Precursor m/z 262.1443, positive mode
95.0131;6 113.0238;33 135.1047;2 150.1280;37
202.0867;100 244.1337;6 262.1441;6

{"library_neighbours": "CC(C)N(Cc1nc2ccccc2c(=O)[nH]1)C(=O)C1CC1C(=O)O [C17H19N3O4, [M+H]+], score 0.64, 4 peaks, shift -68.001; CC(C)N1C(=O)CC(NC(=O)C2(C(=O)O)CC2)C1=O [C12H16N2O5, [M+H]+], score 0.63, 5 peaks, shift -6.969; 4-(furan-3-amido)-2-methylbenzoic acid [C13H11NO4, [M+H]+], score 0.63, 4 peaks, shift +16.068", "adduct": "[M+H]+", "neutral_mass": "261.1365", "formula": "C15H19NO3", "fragments": "202.0867 C12H12NO2+; 150.1280 C10H16N+; 113.0238 C5H5O3+", "groups": "carboxylic acid; amide; benzene ring", "smiles": "CC(C)c1ccc(N(C)C(=O)C2(C(=O)O)CC2)cc1", "instrument": "Bruker timsTOF Pro 2", "collision_energy": "20 eV", "ccs": "241.6"}
